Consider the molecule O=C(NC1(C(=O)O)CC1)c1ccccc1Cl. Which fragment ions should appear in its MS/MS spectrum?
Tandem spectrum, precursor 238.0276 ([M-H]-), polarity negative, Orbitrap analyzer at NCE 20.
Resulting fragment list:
MAJOR, 30-100%: 238.0271. MODERATE, 5-30%: 194.0376,164.9982,158.0603,99.0082.
